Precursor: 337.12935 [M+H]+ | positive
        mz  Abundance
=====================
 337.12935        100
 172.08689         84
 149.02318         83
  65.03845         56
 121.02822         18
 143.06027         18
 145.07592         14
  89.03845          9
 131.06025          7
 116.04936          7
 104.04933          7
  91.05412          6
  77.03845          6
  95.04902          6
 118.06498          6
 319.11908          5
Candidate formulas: C18H16N4O3 (-0.5 ppm), C15H20ClF3N2O (+1.3 ppm), C10H20N6O5S (+1.4 ppm), C14H20F3N2O2P (+1.9 ppm), C11H16N10OS (-2.5 ppm); 34 CHNOPSFCl formulas within 5 ppm. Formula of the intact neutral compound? C18H16N4O3. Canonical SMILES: Cn1cc(-c2ccc(CNC(=O)c3ccc4c(c3)OCO4)cn2)cn1. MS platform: Orbitrap ID-X, MSn scans merged into one pseudo-MS2. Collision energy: merged NCE 20/40/45/60.
